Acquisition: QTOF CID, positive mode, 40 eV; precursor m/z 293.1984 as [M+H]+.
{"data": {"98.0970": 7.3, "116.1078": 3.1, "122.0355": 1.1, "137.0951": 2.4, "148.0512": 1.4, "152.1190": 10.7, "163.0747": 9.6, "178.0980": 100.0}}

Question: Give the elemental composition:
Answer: C15H24N4O2
Question: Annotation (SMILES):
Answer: N(C)(CC1(CO)CC1)C(=O)Nc1ccc(C(C)(C)C)nn1
Question: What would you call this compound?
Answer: 1-(6-tert-butylpyridazin-3-yl)-3-{[1-(hydroxymethyl)cyclopropyl]methyl}-3-methylurea
